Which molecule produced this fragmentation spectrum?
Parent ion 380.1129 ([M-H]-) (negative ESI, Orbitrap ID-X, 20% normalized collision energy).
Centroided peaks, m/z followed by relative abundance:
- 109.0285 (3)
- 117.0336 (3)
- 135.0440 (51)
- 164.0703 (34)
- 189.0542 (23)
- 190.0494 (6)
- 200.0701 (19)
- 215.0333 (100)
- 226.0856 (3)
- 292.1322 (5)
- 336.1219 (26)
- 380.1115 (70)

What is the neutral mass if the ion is [M-H]-? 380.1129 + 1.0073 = 381.1202 Da.
Candidates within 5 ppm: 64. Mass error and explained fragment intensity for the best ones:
C15H20N5O5P -0.1 ppm, 100%
C16H20ClN5O4 -0.5 ppm, 100%
C11H17F2N7O6 -1.7 ppm, 100%
C19H21F2NO3S -2.2 ppm, 100%
C21H19NO6 -2.8 ppm, 100%
Fragment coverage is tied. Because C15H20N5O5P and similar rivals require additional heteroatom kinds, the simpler C21H19NO6 is chosen (-2.8 ppm; RDBE 13).
Fragment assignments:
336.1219 C20H18NO4-, loss of carbon dioxide (CO2)
215.0333 C12H7O4-, loss of C9H11NO2
200.0701 C12H10NO2-, loss of C9H8O4
190.0494 C10H8NO3-, loss of C11H10O3
189.0542 C11H9O3-, loss of C10H9NO3
164.0703 C9H10NO2-, loss of C12H8O4
135.0440 C8H7O2-, loss of C13H11NO4
Which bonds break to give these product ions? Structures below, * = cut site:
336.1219 *C(Cc1ccccc1)NC(=O)Cc1c(C)c2ccc(O)cc2oc1=O
215.0333 *C(=O)Cc1c(C)c2ccc(O)cc2oc1=O
190.0494 *C(=O)NC(Cc1ccccc1)C(=O)O
189.0542 *Cc1c(C)c2ccc(O)cc2oc1=O
Class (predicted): Organic acids and derivatives > Carboxylic acids and derivatives
Best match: EiM07-28439 (C21H19NO6), SMILES Cc1c(CC(=O)NC(Cc2ccccc2)C(=O)O)c(=O)oc2cc(O)ccc12
